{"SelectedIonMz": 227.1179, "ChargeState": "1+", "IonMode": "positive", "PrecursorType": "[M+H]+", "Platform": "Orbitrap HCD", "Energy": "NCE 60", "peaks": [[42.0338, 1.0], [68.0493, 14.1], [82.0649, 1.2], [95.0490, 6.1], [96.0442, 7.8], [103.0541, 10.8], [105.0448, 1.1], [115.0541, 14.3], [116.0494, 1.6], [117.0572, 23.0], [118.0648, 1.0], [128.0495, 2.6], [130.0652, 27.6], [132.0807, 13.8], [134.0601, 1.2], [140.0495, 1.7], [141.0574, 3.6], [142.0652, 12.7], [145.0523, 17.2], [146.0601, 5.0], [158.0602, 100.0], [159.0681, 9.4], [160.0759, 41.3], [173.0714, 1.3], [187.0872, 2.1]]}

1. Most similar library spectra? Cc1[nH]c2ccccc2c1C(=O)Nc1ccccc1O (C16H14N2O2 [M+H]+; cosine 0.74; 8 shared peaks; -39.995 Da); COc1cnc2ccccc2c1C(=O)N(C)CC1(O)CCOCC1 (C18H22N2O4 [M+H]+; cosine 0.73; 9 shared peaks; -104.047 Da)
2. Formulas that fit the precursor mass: C14H14N2O (0.0 ppm), C6H16ClFN6 (-1.2 ppm), C6H18N4O3S (+2.9 ppm)
3. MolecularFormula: C14H14N2O
4. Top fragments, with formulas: 160.0759 C10H10NO+; 158.0602 C10H8NO+; 130.0652 C9H8N+
5. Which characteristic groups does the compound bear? phenol; tertiary amine; benzene ring; pyridine; alkyne
6. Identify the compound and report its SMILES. C#CCN(C)Cc1ccc(O)c2ncccc12
